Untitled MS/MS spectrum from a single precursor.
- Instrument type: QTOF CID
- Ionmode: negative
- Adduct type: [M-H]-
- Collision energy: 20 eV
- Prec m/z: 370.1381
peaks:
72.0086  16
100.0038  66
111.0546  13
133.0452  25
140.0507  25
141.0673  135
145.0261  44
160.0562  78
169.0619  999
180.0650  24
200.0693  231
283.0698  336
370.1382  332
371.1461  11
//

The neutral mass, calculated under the [M-H]- assumption, is 370.1381 + 1.0073 = 371.1454 Da.
Accurate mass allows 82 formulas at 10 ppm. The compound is C17H20F3N3O3 (-0.8 ppm, 8 rings plus double bonds).
Sub-formulas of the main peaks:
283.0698 C13H10F3N2O2-, loss of morpholine (C4H9NO)
200.0693 C10H9F3N-, loss of C7H10N2O3
169.0619 C7H9N2O3-, loss of C10H10F3N
160.0562 C10H7FN-, loss of C7H12F2N2O3
145.0261 C7H4F3-, loss of C10H15N3O3
141.0673 C6H9N2O2-, loss of C11H10F3NO
Interpreted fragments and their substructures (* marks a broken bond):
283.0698 *C(=O)CNC(=O)NC1CC1c1ccccc1C(F)(F)F
200.0693 *NC1CC1c1ccccc1C(F)(F)F
169.0619 *C(=O)NCC(=O)N1CCOCC1
145.0261 *c1ccccc1C(F)(F)F
Candidate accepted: O1CCN(C(=O)CNC(=O)NC2CC2c2ccccc2C(F)(F)F)CC1, C17H20F3N3O3.
